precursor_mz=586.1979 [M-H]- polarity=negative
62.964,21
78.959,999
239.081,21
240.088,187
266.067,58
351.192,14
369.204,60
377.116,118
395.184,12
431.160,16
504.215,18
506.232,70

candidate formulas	C26H31FN7O6P (-1.0 ppm), C20H39F2NO14S (-1.3 ppm), C41H27F2NO (-1.5 ppm); 294 CHNOPSFCl formulas within 5 ppm
formula	C26H31FN7O6P
fragments	506.232 C26H29FN7O3-; 369.204 C19H25N6O2-; 78.959 O3P-
class	Diazanaphthalenes / Benzodiazines
smiles	CCN(CCCOc1ccc2c(Nc3cc(CC(=O)Nc4cccc(F)c4)[nH]n3)ncnc2c1)CCOP(=O)(O)O
name	Barasertib
instrument	Orbitrap ID-X
collision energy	NCE 45
